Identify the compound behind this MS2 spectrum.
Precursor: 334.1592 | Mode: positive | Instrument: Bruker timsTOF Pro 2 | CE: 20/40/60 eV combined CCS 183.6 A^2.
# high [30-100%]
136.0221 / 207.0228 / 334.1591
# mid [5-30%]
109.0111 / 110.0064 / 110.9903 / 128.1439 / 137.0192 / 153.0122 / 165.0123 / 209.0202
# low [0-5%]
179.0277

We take [M+H]+, so the intact neutral weighs 334.1592 - 1.0073 = 333.1519 Da.
Filtering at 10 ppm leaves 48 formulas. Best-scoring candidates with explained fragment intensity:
C17H23N3O2S +2.5 ppm, 92%
C16H25ClFNO3 +3.7 ppm, 54%
C12H24ClN7S +5.0 ppm, 84%
Formula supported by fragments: C17H23N3O2S, +2.5 ppm, RDBE 8.
Subformula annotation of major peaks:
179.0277 C8H7N2OS+, loss of C9H17NO
165.0123 C7H5N2OS+, loss of C10H19NO
153.0122 C6H5N2OS+, loss of C11H19NO
137.0192 C6H5N2S+, loss of C11H19NO2
128.1439 C8H18N+, loss of C9H6N2O2S
Which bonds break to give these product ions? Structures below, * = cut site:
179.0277 *CCc1nnc(-c2ccsc2)o1
165.0123 *Cc1nnc(-c2ccsc2)o1
153.0122 *c1nnc(-c2ccsc2)o1
128.1439 *N1CCCCC1C(C)C
The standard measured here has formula C17H23N3O2S and structure CC(C)C1CCCCN1C(=O)CCc1nnc(-c2ccsc2)o1.
